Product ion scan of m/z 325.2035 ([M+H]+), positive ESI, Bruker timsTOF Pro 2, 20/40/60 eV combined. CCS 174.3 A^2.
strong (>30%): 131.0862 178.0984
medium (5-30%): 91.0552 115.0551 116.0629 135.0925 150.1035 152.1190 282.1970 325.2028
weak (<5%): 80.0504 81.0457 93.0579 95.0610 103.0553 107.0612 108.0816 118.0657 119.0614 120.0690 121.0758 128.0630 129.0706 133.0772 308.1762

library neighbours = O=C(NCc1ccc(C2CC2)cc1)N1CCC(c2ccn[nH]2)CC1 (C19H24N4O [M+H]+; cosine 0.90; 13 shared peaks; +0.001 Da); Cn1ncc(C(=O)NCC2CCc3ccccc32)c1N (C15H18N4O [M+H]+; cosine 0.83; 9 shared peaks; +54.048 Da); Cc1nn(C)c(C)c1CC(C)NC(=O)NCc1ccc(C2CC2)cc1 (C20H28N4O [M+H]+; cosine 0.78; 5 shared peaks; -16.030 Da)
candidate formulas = C9H25FN10S (-1.9 ppm), C13H26F2N4O3 (-3.3 ppm), C19H24N4O (+3.7 ppm), C15H29FO6 (+4.3 ppm), C11H28N6O3S (+5.7 ppm); 22 CHNOPSFCl formulas within 10 ppm
formula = C19H24N4O
fragments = 178.0984 C9H12N3O+; 131.0862 C10H11+; 91.0552 C7H7+
diagnostic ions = 91.0552 = benzyl/tropylium
smiles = O=C(NCc1ccc(C2CC2)cc1)N1CCC(c2c[nH]cn2)CC1
